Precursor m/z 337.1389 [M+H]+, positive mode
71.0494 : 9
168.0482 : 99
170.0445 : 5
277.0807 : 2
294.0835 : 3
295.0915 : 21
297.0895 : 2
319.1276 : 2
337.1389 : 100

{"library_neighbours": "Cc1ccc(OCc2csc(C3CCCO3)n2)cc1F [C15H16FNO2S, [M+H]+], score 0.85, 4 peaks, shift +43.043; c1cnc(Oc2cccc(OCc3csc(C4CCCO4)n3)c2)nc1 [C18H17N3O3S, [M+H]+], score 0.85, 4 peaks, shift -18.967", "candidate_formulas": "C14H22F2N2O3S (-0.9 ppm), C18H25O2PS (+1.0 ppm), C17H21FN2O2S (+2.5 ppm), C11H23F3N2O4S (-4.3 ppm), C11H24Cl2F2N4O (+6.2 ppm); 65 CHNOPSFCl formulas within 10 ppm", "formula": "C17H21FN2O2S", "precursor_ion": "C17H22FN2O2S+", "smiles": "CC(C)Oc1ccc(F)cc1NCc1csc(C2CCCO2)n1", "instrument": "Bruker timsTOF Pro 2", "collision_energy": "20 eV", "ccs": "176.4"}
